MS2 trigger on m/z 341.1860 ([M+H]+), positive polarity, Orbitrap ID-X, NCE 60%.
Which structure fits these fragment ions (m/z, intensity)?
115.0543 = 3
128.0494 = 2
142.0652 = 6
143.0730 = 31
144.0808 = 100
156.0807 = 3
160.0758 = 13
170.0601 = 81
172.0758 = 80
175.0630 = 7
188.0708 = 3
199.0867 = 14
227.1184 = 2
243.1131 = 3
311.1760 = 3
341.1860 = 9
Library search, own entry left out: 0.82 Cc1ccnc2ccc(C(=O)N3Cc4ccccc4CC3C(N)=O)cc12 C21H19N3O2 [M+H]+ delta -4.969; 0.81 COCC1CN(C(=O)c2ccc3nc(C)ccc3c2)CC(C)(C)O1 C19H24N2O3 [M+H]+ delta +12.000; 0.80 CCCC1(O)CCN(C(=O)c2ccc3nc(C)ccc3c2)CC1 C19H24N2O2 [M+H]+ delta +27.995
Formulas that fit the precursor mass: C20H24N2O3 (+0.1 ppm), C12H28N4O5S (+2.0 ppm), C14H25N6O2P (+3.1 ppm); 20 CHNOPSFCl formulas within 5 ppm
What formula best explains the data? C20H24N2O3
Assign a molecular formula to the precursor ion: C20H25N2O3+
Inferred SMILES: Cc1ccc2cc(C(=O)N3CC(C)OC4(CCOCC4)C3)ccc2n1
